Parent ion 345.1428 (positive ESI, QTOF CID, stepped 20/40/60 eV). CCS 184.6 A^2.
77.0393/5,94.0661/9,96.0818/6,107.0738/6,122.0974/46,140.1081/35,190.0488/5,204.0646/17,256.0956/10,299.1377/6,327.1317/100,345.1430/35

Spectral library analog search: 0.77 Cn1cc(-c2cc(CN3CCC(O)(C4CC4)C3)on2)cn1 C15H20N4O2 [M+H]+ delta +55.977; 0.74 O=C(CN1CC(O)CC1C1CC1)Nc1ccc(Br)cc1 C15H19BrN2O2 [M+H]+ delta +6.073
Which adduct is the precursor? [M+H]+
exact_mass_neutral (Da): 344.1348
Write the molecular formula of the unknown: C16H19F3N2O3
Assigned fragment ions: 327.1317 C16H18F3N2O2+, 299.1377 C15H18F3N2O+, 140.1081 C8H14NO+
How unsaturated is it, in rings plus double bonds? 7
Which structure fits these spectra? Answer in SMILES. CC(C(=O)Nc1ccc(OC(F)(F)F)cc1)N1CC(O)C2(CC2)C1
